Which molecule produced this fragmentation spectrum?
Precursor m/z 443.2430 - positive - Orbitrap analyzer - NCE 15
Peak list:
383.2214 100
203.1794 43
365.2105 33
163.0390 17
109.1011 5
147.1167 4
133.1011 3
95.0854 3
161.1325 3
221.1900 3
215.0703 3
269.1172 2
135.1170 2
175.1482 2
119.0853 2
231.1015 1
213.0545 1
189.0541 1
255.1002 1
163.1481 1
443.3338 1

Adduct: [M+H]+
Formula: C26H34O6
Name: 3-O-Acetylepisamarcandin
Smiles: CC(=O)OC1CCC2(C)C(COc3ccc4ccc(=O)oc4c3)C(C)(O)CCC2C1(C)C
Main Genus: Ferula
